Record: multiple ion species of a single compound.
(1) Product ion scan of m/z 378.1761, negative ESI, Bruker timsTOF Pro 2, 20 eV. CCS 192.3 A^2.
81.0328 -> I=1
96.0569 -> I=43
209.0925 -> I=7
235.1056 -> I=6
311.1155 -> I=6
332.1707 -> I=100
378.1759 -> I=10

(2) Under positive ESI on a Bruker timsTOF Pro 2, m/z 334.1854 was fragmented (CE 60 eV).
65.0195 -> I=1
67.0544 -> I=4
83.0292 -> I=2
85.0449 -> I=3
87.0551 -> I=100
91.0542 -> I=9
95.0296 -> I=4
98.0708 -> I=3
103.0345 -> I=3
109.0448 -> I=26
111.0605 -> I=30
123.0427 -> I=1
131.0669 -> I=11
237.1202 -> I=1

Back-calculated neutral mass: 333.1779 from 378.1761 as [M+HCOO]-, 333.1781 from 334.1854 as [M+H]+.
{"formula": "C14H22F3N5O", "fragments": "from the [M+H]+ precursor, 131.0669 C7H9F2+; 111.0605 C7H8F+; 109.0448 C7H6F+; 87.0551 C3H7N2O+; 67.0544 C5H7+", "smiles": "CCc1nncn1CCNC(=O)NC1CCCC(C(F)(F)F)C1"}
